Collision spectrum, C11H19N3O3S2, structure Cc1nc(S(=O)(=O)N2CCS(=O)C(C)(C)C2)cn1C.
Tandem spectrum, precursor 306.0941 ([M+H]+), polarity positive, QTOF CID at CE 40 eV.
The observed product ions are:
Large, > 30 %: [84.0810, 101.0171, 143.0279, 159.0226]
Medium, 5–30 %: [70.0654, 77.0057, 95.0604, 96.0684, 110.0842, 147.0712, 149.1081, 230.0960]
